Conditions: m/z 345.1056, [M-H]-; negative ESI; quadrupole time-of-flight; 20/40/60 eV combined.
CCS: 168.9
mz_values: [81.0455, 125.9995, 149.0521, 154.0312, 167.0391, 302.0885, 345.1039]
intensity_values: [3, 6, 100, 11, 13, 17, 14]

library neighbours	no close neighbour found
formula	C14H15FN8S
fragments	167.0391 C6H7N4S-, 125.9995 C3H2N4S-
groups	thioether; benzene ring; aryl fluoride
smiles	n1nnc(CSc2nnc(N)n2C2CC2)n1-c1cc(C)ccc1F
